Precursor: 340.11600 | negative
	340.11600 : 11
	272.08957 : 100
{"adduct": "[M-H]-", "formula": "C17H18F3NO3", "smiles": "CC(O)(CNC(=O)CCc1ccc(C(F)(F)F)cc1)c1ccco1", "instrument": "Orbitrap ID-X", "collision_energy": "20% (normalized)"}
